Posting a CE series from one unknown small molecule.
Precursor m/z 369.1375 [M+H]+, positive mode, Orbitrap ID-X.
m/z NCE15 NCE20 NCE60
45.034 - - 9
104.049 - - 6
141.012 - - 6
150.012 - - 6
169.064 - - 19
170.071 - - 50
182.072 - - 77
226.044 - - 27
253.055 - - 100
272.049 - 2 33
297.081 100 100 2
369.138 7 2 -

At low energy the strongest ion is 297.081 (C15H13N4OS+), but at high energy 253.055 (C13H9N4S+) outgrows it.
Top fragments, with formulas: 297.081 C15H13N4OS+; 272.049 C13H10N3O2S+; 253.055 C13H9N4S+; 226.044 C12H8N3S+
Chemical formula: C19H20N4O2S
Annotated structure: c1(-c2nc(C(=O)N3CCOCC3(C)C)cs2)cnn(-c2ccccc2)c1
